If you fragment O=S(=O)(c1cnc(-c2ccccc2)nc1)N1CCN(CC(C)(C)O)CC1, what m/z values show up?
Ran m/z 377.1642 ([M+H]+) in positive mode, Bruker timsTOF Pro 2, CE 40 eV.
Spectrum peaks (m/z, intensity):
{98.097, 100%} {359.155, 80%} {137.108, 63%} {223.055, 54%} {140.131, 44%} {97.078, 43%} {139.124, 35%} {99.094, 26%} {112.112, 21%} {125.108, 12%} {96.081, 12%} {71.073, 11%}
CCS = 196.3
